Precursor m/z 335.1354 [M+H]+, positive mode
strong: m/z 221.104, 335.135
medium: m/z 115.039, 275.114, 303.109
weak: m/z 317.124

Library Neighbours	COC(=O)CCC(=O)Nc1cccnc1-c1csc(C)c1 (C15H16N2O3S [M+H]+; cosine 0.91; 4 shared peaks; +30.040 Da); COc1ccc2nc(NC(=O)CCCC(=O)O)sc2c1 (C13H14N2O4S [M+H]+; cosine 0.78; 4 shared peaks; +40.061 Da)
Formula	C15H18N4O5
Precursor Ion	C15H19N4O5+
Fragments	303.109 C14H15N4O4+, 275.114 C13H15N4O3+, 221.104 C10H13N4O2+, 115.039 C5H7O3+
Smiles	COC(=O)CCC(=O)Nc1nnc(-c2ccc(OC)cc2OC)[nH]1
Instrument	Bruker timsTOF Pro 2
Collision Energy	20 eV
Ccs	180.3
